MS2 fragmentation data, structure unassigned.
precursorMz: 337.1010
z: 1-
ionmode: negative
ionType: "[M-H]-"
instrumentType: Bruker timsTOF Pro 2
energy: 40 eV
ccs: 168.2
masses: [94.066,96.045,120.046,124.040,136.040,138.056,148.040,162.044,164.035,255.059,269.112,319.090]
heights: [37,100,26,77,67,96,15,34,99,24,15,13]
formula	C16H16F2N2O4
smiles	Cc1cc(O)cc(=O)n1CC(=O)NCc1cccc(OC(F)F)c1
